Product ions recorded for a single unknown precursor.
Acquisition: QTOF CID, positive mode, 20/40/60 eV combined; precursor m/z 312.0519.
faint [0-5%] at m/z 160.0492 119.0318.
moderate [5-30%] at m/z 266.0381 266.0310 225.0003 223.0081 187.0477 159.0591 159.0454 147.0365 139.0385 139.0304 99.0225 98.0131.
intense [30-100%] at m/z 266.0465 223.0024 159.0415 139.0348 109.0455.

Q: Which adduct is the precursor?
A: [M+H]+
Q: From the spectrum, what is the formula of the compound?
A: C11H12F3NO4S
Q: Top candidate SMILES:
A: c1(S(=O)(=O)NC(C)C(=O)O)ccc(CC(F)(F)F)cc1
